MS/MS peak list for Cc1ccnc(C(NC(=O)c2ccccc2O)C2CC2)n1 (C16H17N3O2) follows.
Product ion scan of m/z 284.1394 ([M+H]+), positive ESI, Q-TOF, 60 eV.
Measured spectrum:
77.040:2[C6H5+] 78.035:2[C5H4N+] 80.051:2[C5H6N+] 93.035:11[C6H5O+] 104.051:7[C7H6N+] 105.058:5[C7H7N+] 108.069:3[C6H8N2+] 121.030:20[C7H5O2+] 131.061:41[C8H7N2+] 132.069:100[C8H8N2+] 145.077:25[C9H9N2+] 147.092:12[C9H11N2+]
